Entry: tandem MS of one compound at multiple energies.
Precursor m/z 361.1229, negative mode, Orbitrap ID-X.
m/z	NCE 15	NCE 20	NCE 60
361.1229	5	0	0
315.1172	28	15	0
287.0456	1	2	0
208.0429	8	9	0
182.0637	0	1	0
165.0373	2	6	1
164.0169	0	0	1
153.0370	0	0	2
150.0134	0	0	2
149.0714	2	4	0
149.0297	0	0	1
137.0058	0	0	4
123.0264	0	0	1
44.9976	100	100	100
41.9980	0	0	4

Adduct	[M+HCOO]-
Formula	C17H20N2O2S
Smiles	CSc1ccc(C(O)CNC(=O)NCc2ccccc2)cc1
